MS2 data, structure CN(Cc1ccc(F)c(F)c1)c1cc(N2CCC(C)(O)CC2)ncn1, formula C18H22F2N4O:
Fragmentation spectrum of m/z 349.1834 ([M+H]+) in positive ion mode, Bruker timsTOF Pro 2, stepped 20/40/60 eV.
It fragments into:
strong (>30%): 127.0357 [C7H5F2+] 263.1105 [C13H13F2N4+] 349.1844 [C18H23F2N4O+]
medium (5-30%): 151.0977 [C7H11N4+] 163.0982 [C8H11N4+] 221.1384 [C11H17N4O+] 331.1730 [C18H21F2N4+]
weak (<5%): 142.0472 [C7H6F2N+]
CCS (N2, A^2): 185.9
